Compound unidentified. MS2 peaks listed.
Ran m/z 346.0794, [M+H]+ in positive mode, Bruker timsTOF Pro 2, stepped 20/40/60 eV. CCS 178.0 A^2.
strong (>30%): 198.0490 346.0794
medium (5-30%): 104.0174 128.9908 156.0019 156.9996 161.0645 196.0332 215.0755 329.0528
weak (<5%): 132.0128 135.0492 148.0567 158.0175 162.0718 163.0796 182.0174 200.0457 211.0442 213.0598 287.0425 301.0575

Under [M+H]+, neutral M equals 346.0794 - 1.0073 = 345.0721 Da.
Tolerance 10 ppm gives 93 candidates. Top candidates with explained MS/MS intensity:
C9H14F3N5O4S +0.8 ppm, 100%
C8H12F4N7O2P -1.4 ppm, 100%
C14H17ClFN3O2S +2.1 ppm, 99%
C13H17FN3O3PS +2.6 ppm, 100%
Fragments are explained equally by C14H17ClFN3O2S and C9H14F3N5O4S; identified formula C14H17ClFN3O2S (+2.1 ppm, RDBE 7).
So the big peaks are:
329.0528 C14H15ClFN2O2S+, loss of ammonia (H3N)
287.0425 C12H13ClFN2OS+, loss of C2H5NO
215.0755 C10H13ClFN2+, loss of C4H5NO2S
128.9908 C6H3ClF+, loss of C8H15N3O2S
104.0174 C3H6NOS+, loss of C11H12ClFN2O
Each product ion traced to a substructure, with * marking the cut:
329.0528 *C(=O)CSCC(=O)NC1CCN(c2ccc(F)c(Cl)c2)C1
287.0425 *SCC(=O)NC1CCN(c2ccc(F)c(Cl)c2)C1
215.0755 *NC1CCN(c2ccc(F)c(Cl)c2)C1
128.9908 *c1ccc(F)c(Cl)c1
Taken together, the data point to 2-[({[1-(3-chloro-4-fluorophenyl)pyrrolidin-3-yl]carbamoyl}methyl)sulfanyl]acetamide (C14H17ClFN3O2S; NC(=O)CSCC(=O)NC1CCN(c2ccc(F)c(Cl)c2)C1).
